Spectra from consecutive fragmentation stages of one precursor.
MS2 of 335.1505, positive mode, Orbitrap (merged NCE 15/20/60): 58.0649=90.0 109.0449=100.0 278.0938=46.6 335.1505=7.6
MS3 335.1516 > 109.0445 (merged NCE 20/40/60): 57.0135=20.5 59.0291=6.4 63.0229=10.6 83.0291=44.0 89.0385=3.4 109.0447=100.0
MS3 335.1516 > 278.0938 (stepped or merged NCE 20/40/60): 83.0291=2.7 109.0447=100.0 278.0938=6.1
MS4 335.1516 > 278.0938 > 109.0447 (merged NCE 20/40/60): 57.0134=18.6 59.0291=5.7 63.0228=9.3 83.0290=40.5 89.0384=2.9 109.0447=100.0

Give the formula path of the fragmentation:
C16H20FN4O3+ -(C9H14N4O3)-> C7H6F+
C16H20FN4O3+ -(C3H7N)-> C13H13FN3O3+ -(C6H7N3O3)-> C7H6F+
{"adduct": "[M+H]+", "formula": "C16H19FN4O3", "smiles": "Cn1c(C(C)(C)N)nc(C(=O)NCc2ccc(F)cc2)c(O)c1=O"}
